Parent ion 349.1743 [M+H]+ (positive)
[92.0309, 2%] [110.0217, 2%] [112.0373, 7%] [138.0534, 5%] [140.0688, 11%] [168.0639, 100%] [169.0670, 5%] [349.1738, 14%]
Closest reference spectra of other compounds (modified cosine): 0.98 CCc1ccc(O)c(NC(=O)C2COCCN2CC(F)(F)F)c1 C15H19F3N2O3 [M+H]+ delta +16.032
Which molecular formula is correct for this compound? C16H23F3N2O3
Groups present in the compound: amide, tertiary amine, morpholine, trifluoromethyl
In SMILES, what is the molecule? O=C(NC1C2CCOC2C12CCC2)C1COCCN1CC(F)(F)F
MS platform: Bruker timsTOF Pro 2
Collision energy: 20/40/60 eV combined
Collision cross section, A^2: 178.8
